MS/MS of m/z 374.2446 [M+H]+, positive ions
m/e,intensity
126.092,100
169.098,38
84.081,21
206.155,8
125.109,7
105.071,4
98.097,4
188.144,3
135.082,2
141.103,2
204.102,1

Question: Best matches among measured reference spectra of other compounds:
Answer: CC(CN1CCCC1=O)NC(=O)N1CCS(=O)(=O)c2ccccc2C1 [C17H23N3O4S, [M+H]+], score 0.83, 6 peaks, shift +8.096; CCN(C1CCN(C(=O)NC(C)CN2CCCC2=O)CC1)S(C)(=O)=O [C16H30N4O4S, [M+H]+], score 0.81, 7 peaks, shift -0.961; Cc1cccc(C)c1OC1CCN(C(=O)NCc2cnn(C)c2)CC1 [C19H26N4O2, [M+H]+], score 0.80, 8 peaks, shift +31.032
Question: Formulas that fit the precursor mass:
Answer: C21H31N3O3 (+2.1 ppm), C17H35F3NO2P (+4.2 ppm), C21H34ClF2N (+6.8 ppm), C13H32FN5O6 (+9.8 ppm); 29 CHNOPSFCl formulas within 10 ppm
Question: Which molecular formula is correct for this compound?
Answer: C21H31N3O3
Question: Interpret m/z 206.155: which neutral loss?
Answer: C8H12N2O2
Question: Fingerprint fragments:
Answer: 84.081 = tetrahydropyridinium (piperidine type)
Question: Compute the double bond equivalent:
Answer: 8
Question: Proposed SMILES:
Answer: Cc1cccc(C)c1OC1CCN(C(=O)NC(C)CN2CCCC2=O)CC1
Question: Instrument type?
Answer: Bruker timsTOF Pro 2
Question: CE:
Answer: 40 eV
Question: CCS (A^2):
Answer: 199.7
